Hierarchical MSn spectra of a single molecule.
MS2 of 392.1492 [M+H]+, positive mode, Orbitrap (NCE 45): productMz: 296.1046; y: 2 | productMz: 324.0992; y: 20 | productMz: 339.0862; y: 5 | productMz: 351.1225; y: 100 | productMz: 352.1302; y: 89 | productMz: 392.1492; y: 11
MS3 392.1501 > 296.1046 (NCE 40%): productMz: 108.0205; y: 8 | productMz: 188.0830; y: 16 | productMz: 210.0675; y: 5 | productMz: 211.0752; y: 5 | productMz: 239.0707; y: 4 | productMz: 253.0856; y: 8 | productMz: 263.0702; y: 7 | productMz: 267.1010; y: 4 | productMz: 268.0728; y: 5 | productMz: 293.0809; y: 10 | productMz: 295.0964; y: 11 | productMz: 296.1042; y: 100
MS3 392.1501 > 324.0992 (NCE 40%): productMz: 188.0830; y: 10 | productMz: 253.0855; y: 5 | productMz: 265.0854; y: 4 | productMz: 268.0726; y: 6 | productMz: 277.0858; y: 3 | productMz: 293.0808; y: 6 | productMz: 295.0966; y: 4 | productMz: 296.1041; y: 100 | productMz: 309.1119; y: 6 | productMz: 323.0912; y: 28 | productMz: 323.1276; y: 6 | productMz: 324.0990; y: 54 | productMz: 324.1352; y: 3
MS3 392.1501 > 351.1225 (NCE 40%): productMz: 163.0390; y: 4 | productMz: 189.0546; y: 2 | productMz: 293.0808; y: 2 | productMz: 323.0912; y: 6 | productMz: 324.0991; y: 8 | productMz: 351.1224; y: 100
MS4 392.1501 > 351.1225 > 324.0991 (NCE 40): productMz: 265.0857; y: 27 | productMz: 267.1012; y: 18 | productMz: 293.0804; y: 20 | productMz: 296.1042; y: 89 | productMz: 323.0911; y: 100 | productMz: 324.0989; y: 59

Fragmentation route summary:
C23H22NO5+ -(C5H6NO)-> C18H16O4+
C23H22NO5+ -(C4H6N)-> C19H16O5+
C23H22NO5+ -(C2H3N)-> C21H19O5+ -(C2H3)-> C19H16O5+
formula	C23H21NO5
class	Phenylpropanoids and polyketides > Isoflavonoids > Isoflav-2-enes
smiles	CCc1cc2c(=O)c(-c3ccc4c(c3)OCCCO4)c(C)oc2cc1OCC#N
